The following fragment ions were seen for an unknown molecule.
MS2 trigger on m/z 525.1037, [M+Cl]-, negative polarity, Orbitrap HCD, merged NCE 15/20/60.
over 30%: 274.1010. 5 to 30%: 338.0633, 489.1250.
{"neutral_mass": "490.1345", "precursor_ion": "C22H26ClN4O5S2-", "fragments": "489.1250 C22H25N4O5S2-, 338.0633 C14H16N3O3S2-", "neutral_losses": "ClH (hydrogen chloride) to 489.1250", "formula": "C22H26N4O5S2", "rdbe": "12", "class": "Sulfanilides", "groups": "amide; methoxy; aniline nitrogen; sulfonamide; benzene ring; pyrrolidine; thiazole", "smiles": "COc1ccc(NS(=O)(=O)c2cc(-c3nc(C)c(C(=O)N4CCCC4)s3)n(C)c2)c(OC)c1"}
